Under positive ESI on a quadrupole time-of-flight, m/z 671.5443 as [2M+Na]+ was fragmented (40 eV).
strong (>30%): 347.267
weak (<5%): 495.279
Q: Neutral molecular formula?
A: C19H36N2O2
